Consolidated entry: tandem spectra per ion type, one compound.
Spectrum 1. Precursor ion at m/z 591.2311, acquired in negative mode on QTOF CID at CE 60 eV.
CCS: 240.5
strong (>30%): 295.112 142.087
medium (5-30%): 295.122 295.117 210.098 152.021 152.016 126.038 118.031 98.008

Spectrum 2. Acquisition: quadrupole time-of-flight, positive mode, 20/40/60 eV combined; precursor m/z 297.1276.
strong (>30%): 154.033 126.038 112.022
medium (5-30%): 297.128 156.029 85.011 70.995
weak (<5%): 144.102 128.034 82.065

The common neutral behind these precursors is 296.1192 from 591.2311 as [2M-H]-; 296.1203 from 297.1276 as [M+H]+.
Suggest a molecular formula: C14H20N2O3S
Peak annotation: from the [2M-H]- precursor, 295.112 C14H19N2O3S-; 152.016 C7H6NOS-; 142.087 C7H12NO2-; 126.038 C6H8NS-
SMILES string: Cc1nc(CCC(=O)N2CCC(CC(=O)O)CC2)cs1
